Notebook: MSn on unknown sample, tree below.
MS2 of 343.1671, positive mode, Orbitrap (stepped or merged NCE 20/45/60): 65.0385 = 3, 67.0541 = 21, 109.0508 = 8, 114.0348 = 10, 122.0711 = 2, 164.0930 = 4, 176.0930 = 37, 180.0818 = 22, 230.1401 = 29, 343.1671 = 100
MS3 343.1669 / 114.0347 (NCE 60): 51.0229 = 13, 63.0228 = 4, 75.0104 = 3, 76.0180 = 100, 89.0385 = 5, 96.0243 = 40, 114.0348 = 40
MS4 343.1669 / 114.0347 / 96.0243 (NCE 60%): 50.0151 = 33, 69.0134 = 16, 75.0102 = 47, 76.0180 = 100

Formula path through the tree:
C17H20FN6O+, minus C12H15N5 gives C5H5FNO+, minus H2O gives C5H3FN+
Adduct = [M+H]+
Formula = C17H19FN6O
Smiles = C1(COc2ccc(F)cn2)CCN(c2c(C)c(C)nc3ncnn23)C1
